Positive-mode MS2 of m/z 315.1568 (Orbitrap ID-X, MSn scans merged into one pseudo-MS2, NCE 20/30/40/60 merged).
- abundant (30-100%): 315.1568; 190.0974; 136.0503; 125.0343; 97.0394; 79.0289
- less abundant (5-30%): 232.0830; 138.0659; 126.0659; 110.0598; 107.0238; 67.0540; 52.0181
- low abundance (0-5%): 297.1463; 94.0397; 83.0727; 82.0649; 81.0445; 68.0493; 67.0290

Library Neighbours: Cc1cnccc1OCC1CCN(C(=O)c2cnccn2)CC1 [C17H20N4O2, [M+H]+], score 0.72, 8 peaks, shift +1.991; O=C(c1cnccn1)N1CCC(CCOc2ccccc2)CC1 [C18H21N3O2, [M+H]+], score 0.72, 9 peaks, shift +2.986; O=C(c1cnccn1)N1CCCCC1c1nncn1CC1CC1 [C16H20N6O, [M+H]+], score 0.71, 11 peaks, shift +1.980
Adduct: [M+H]+
Candidate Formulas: C17H21F3O2 (+0.5 ppm), C15H18N6O2 (+1.3 ppm), C12H19FN6O3 (-2.4 ppm); 19 CHNOPSFCl formulas within 5 ppm
Formula: C15H18N6O2
Fragments: 190.0974 C10H12N3O+, 136.0503 C6H6N3O+, 126.0659 C5H8N3O+, 107.0238 C5H3N2O+, 97.0394 C4H5N2O+, 79.0289 C4H3N2+, 67.0540 C5H7+, 52.0181 C3H2N+
Rdbe: 10
Smiles: COc1nccnc1NC1CCN(C(=O)c2cnccn2)CC1
Name: 3-METHOXY-N-[1-(PYRAZINE-2-CARBONYL)PIPERIDIN-4-YL]PYRAZIN-2-AMINE
